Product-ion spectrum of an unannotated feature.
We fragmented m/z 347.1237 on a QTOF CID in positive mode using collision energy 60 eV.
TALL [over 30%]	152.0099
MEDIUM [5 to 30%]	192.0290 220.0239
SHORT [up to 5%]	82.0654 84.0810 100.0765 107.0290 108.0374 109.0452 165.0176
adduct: [M+H]+
neutral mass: 346.1151
precursor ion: C18H20FN2O2S+
fragments: 220.0239 C11H7FNOS+, 192.0290 C10H7FNS+, 100.0765 C5H10NO+
diagnostic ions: 109.0452 = fluorobenzyl, 100.0765 = methylene-morpholinium
formula: C18H19FN2O2S
rdbe: 10
groups: amide, benzene ring, morpholine, thiazole, aryl fluoride
smiles: O=C(Cc1nc(-c2ccc(F)cc2)cs1)N1CCOC2(CCC2)C1
name: 2-[4-(4-fluorophenyl)-1,3-thiazol-2-yl]-1-{5-oxa-8-azaspiro[3.5]nonan-8-yl}ethan-1-one
